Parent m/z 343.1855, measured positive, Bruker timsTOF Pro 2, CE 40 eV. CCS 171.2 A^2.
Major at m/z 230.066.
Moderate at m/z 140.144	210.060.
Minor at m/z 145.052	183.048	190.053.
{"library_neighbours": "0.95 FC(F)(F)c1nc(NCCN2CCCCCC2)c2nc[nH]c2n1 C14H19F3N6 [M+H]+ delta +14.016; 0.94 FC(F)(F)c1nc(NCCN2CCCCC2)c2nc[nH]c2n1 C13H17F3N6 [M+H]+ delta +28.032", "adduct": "[M+H]+", "formula": "C15H21F3N6", "fragments": "230.066 C8H7F3N5+, 210.060 C8H6F2N5+, 140.144 C9H18N+", "smiles": "CCC1CCCCN1CCNc1nc(C(F)(F)F)nc2[nH]cnc12"}
